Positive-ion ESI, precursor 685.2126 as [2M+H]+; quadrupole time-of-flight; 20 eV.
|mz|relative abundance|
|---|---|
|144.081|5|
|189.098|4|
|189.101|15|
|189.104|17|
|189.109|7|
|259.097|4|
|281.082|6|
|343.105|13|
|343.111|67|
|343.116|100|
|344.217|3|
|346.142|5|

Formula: C18H18N2O3S
Precursor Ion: C36H37N4O6S2+
Fragments: 189.101 C11H13N2O+, 144.081 C10H10N+
Groups: carboxylic acid; amide; benzene ring; indole; thiophene
Smiles: Cc1cccc2c(CC(=O)NC(CC(=O)O)c3cccs3)c[nH]c12
